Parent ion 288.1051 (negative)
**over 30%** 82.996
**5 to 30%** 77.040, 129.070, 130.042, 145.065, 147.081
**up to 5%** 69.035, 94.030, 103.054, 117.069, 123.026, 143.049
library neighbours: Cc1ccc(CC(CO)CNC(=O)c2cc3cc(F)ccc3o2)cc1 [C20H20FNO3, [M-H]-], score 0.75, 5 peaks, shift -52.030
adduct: [M-H]-
neutral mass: 289.1136
candidate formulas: C9H22ClFN3O2P (+0.5 ppm), C16H19NO2S (-4.4 ppm), C13H20FNO3S (-8.4 ppm); 28 CHNOPSFCl formulas within 10 ppm
formula: C16H19NO2S
rdbe: 8
smiles: CC(CO)(CNC(=O)c1ccsc1)Cc1ccccc1
name: N-(2-benzyl-3-hydroxy-2-methylpropyl)thiophene-3-carboxamide
instrument: Bruker timsTOF Pro 2
collision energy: 60 eV
ccs: 170.2
